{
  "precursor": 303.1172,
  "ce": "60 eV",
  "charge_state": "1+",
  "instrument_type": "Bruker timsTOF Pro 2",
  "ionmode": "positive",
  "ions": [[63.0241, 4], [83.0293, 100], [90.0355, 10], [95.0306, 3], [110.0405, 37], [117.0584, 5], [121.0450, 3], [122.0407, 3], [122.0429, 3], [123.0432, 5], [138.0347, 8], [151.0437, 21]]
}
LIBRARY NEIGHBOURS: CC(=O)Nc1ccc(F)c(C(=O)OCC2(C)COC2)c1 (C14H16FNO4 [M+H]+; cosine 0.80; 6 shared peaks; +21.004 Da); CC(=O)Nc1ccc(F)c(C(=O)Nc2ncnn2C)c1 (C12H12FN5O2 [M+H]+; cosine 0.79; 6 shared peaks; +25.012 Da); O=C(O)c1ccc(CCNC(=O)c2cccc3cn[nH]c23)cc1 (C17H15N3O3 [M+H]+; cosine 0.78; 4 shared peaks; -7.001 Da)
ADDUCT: [M+H]+
FORMULA: C13H19FN2O3S
FRAGMENTS: 138.0347 C7H5FNO+, 122.0407 C7H5FN+, 110.0405 C6H5FN+
GROUPS: amide; sulfonamide; benzene ring; aryl fluoride
SMILES: CCC(=O)Nc1ccc(F)c(S(=O)(=O)NC(C)(C)C)c1
